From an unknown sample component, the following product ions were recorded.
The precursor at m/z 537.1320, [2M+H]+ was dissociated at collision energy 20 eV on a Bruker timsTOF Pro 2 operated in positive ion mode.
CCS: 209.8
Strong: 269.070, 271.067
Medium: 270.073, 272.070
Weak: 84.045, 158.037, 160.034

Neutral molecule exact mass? 268.0615. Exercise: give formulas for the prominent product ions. 269.070 C12H14ClN2O3+; 158.037 C7H9ClNO+. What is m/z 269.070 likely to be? C12H14ClN2O3+. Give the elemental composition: C12H13ClN2O3. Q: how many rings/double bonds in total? 7. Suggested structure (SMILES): COc1ccc(Cl)cc1NC(=O)C1CCC(=O)N1.
